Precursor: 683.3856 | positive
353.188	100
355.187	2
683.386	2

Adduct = [2M+Na]+
Formula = C16H30N2O3S
Rdbe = 3
Instrument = Bruker timsTOF Pro 2
Collision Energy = stepped 20/40/60 eV
Ccs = 261.6
